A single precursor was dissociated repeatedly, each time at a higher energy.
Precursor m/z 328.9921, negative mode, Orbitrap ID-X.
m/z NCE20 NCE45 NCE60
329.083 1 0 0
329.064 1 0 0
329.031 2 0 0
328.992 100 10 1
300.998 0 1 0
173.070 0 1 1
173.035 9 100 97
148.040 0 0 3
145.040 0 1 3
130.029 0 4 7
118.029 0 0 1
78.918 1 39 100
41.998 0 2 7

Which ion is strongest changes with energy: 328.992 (C15H10BrN2O2-) at the low end, 78.918 (Br-) at the high end.
{"adduct": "[M-H]-", "formula": "C15H11BrN2O2", "smiles": "O=C1Cc2cc(NC(=O)c3ccc(Br)cc3)ccc2N1"}
